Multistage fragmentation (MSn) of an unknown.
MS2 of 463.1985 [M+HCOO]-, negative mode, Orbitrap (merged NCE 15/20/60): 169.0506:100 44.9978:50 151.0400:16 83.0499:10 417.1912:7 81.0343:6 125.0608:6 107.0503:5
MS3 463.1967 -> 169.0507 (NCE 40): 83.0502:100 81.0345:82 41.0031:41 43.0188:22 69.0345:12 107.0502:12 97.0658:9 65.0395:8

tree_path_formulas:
C24H31O9- -(C16H22O5)-> C8H9O4-
Question: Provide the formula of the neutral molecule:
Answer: C23H30O7
Question: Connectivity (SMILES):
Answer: CC(O)C(=O)C=CC=CC(=O)OC1C=C2COC(=O)C2(O)C2(C)CCCC(C)(C)C12
Question: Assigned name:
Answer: (E,E)-6-carbonyl-7-hydroxy-2,4-octadienoic acid 6-strobilactone-B ester
